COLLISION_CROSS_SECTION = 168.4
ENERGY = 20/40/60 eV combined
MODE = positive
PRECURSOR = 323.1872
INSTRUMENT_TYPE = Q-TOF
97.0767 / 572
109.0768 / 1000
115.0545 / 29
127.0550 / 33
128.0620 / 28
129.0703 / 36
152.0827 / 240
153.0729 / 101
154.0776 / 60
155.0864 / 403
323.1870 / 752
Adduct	[M+H]+
Formula	C19H22N4O
Smiles	Cc1c(CNC(=O)NC(C)c2ccc3ccccc3c2)cnn1C
